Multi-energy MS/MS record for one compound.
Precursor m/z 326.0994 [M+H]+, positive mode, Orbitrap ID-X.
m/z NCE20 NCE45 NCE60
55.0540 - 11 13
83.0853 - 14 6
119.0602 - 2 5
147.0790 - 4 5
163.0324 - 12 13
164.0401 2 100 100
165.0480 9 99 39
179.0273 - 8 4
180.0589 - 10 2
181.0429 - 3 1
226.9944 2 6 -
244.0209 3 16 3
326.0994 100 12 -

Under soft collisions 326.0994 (C14H20N3O2S2+) leads; under hard collisions 164.0401 (C8H8N2S+) leads.
Determine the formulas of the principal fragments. 244.0209 C8H10N3O2S2+, 165.0480 C8H9N2S+, 164.0401 C8H8N2S+, 163.0324 C8H7N2S+, 83.0853 C6H11+, 55.0540 C4H7+. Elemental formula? C14H19N3O2S2. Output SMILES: Cn1nccc1-c1csc(S(=O)(=O)NC2CCCCC2)c1. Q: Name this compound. N-CYCLOHEXYL-4-(1-METHYL-1H-PYRAZOL-5-YL)THIOPHENE-2-SULFONAMIDE.
